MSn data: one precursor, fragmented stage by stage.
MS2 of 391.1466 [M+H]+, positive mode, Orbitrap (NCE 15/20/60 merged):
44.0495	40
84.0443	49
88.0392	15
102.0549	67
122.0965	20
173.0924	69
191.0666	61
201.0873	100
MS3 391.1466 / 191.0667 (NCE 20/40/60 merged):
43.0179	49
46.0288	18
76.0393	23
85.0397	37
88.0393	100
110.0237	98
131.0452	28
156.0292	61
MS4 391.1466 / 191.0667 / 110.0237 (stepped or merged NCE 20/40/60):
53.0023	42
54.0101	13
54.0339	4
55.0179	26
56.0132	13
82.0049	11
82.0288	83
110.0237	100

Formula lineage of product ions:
C14H23N4O9+, minus C8H12N2O4 gives C6H11N2O5+, minus CH7NO3 gives C5H4NO2+
Q: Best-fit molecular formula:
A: C14H22N4O9
Q: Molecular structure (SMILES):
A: CC(N)C(=O)NC(CCC(=O)O)C(=O)NC(CC(=O)O)C(=O)NCC(=O)O
Q: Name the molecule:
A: Epitalon
